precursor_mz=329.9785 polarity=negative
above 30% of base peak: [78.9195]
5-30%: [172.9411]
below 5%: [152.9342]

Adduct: [M-H]-
Neutral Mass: 330.9855
Formula: C12H11BrFNO4
Fragments: 172.9411 C6H3BrF-, 152.9342 C6H2Br-, 78.9195 Br-
Diagnostic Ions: 78.9195 = bromide
Smiles: O=C(O)C1COCCN1C(=O)c1ccc(Br)c(F)c1
Instrument: Bruker timsTOF Pro 2
Collision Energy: 60 eV
Ccs: 164.2
